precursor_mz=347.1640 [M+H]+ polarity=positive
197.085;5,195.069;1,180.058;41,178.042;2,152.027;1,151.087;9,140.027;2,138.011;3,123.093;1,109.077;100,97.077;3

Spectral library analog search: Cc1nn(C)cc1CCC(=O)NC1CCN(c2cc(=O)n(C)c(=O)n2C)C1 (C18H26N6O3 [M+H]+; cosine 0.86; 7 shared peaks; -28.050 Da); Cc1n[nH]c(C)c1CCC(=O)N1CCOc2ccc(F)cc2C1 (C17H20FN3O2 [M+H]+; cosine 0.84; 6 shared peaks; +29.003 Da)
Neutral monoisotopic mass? 346.1560
Formulas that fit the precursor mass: C14H24FN4O3P (-0.8 ppm), C18H23ClN4O (+2.0 ppm), C10H27ClN6O3S (+3.9 ppm), C14H29Cl2FN2O2 (-6.6 ppm), C9H24F2N8S2 (+9.8 ppm); 65 CHNOPSFCl formulas within 10 ppm
Assigned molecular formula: C18H23ClN4O
Peak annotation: 180.058 C10H11ClN+; 151.087 C8H11N2O+; 109.077 C6H9N2+
Proposed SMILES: Cc1c(CCC(=O)NC2CCN(c3cccc(Cl)c3)C2)cnn1C
MS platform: Bruker timsTOF Pro 2
Collision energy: 40 eV
CCS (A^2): 178.4
